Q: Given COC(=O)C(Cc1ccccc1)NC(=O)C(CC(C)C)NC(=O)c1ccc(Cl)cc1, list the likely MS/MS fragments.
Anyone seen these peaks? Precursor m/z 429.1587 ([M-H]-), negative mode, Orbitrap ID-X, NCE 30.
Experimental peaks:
faint [up to 5%] at m/z 250.062 [C13H13ClNO2-] 326.129 149.060 [C9H9O2-] 270.067.
moderate [5 to 30%] at m/z 353.140 [C21H22ClN2O-] 267.089 [C13H16ClN2O2-] 242.117 174.055 [C10H8NO2-] 41.998 [CNO-] 222.067 [C12H13ClNO-] 116.050 [C8H6N-].
intense [over 30%] at m/z 154.005 [C7H5ClNO-].
